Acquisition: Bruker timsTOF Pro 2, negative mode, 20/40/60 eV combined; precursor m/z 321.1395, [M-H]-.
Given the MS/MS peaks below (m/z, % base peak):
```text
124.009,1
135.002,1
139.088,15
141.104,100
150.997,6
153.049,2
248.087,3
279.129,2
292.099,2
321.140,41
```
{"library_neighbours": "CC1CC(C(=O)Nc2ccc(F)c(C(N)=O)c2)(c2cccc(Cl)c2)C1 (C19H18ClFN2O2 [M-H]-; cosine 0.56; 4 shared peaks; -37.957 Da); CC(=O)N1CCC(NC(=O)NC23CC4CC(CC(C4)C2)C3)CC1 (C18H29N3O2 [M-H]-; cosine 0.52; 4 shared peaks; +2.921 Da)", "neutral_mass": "322.1463", "candidate_formulas": "C16H28Cl2O2 (+0.4 ppm), C15H22N4O2S (+1.3 ppm), C12H23FN4O3S (-2.2 ppm), C10H17F3N8O (-3.0 ppm); 39 CHNOPSFCl formulas within 10 ppm", "formula": "C15H22N4O2S", "fragments": "150.997 C6H3N2OS-, 141.104 C7H13N2O-, 139.088 C7H11N2O-", "groups": "amide, urea, thioether, pyridine, piperidine", "name": "3-acetamido-N-[6-(ethylsulfanyl)pyridin-3-yl]piperidine-1-carboxamide", "smiles": "CCSc1ccc(NC(=O)N2CCCC(NC(C)=O)C2)cn1"}
